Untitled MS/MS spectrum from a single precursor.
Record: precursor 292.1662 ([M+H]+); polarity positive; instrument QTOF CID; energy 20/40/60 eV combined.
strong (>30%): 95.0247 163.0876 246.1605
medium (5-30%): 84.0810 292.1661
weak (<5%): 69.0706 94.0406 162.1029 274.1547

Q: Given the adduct [M+H]+, what is the neutral mass? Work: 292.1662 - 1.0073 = 291.1589 Da.
10 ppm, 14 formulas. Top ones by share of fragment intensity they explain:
C15H21N3O3 +2.2 ppm, 100%
C13H26NO4P -3.5 ppm, 100%
C14H26ClNO3 -4.1 ppm, 100%
C8H18FN9O2 +7.5 ppm, 100%
Rather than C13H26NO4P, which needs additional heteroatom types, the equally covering C15H21N3O3 is selected (+2.2 ppm, RDBE 7).
With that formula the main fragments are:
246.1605 C14H20N3O+, loss of formic acid (or H2O + CO) (CH2O2)
163.0876 C9H11N2O+, loss of C6H11NO2
95.0247 C4H3N2O+, loss of C11H19NO2
84.0810 C5H10N+, loss of C10H12N2O3
Here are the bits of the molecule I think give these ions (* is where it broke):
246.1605 *C1(NC(=O)c2ccn(C3CCCC3)n2)CCCC1
163.0876 *C(=O)c1ccn(C2CCCC2)n1
95.0247 *C(=O)c1ccn(*)n1
84.0810 *NC1(*)CCCC1
The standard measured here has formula C15H21N3O3 and structure O=C(NC1(C(=O)O)CCCC1)c1ccn(C2CCCC2)n1.
